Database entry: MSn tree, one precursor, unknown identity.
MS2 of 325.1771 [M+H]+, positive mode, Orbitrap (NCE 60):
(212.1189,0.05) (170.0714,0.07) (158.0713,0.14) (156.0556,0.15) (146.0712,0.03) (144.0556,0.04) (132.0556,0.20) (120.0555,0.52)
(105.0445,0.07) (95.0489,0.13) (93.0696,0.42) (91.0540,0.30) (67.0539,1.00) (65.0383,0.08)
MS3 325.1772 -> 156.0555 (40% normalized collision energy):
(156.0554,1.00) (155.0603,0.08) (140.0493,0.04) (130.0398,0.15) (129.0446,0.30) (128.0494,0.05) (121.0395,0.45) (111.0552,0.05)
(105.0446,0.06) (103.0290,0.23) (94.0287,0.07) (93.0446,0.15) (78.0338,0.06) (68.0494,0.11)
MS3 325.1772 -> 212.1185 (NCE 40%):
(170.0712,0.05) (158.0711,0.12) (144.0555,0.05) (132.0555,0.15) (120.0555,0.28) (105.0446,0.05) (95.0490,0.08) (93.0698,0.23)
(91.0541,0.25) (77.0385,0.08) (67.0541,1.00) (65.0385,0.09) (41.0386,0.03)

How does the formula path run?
C17H21N6O+ -(C8H15N3O)-> C9H6N3+
C17H21N6O+ -(C4H7N3O)-> C13H14N3+
{"formula": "C17H20N6O", "smiles": "COCc1cn(C2CC3CCC(C2)N3c2ncccc2C#N)nn1"}
